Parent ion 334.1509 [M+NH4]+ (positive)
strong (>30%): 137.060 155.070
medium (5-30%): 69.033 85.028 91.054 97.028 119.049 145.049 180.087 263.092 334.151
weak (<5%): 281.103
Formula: C14H20O8
Precursor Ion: C14H24NO8+
Diagnostic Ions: 91.054 = benzyl/tropylium
Rdbe: 5
Class: Organooxygen compounds / Carbohydrates and carbohydrate conjugates
Name: 2-Hydroxy-4-(2-hydroxyethyl)phenyl-beta-D-glucopyranoside
Smiles: OCCc1ccc(OC2OC(CO)C(O)C(O)C2O)c(O)c1
Instrument: Orbitrap ID-X
Collision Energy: NCE 15/20/60 merged
